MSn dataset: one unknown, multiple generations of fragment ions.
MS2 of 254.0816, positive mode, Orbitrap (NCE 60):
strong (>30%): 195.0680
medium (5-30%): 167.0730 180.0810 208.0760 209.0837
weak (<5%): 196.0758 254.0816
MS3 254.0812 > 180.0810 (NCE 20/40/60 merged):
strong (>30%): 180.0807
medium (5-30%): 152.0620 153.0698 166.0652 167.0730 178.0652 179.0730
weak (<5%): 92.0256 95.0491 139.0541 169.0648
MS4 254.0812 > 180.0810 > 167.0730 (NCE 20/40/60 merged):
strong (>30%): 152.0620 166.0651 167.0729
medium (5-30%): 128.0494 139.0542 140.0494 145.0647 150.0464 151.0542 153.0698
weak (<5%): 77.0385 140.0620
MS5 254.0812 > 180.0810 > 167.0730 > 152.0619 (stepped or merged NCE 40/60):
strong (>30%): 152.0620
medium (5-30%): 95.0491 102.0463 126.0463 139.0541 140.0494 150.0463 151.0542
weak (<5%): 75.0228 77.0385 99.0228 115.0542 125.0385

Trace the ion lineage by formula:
C15H12NO3+ -(C2H2O3)-> C13H10N+ -(CH)-> C12H9N+ -(HN)-> C12H8+
How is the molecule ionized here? [M+H]+
Molecular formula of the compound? C15H11NO3
What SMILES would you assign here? O=C(O)Cn1c2ccccc2c(=O)c2ccccc21
Name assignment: Cridanimod
